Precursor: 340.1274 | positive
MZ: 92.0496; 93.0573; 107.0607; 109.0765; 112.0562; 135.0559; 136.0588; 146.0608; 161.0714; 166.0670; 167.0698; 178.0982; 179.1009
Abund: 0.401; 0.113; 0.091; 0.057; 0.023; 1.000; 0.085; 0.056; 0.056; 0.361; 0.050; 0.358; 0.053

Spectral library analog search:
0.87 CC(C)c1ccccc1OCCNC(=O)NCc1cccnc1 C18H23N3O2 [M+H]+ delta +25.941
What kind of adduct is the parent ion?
[M+H]+
Give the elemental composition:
C16H16F3N3O2
Annotated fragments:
161.0714 C9H9N2O+; 109.0765 C6H9N2+; 107.0607 C6H7N2+; 93.0573 C6H7N+; 92.0496 C6H6N+
What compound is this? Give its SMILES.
c1cccc(OCCNC(=O)NCc2cccnc2)c1C(F)(F)F
What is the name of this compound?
1-[(pyridin-3-yl)methyl]-3-{2-[2-(trifluoromethyl)phenoxy]ethyl}urea
MS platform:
Bruker timsTOF Pro 2
Collision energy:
40 eV
CCS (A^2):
169.7
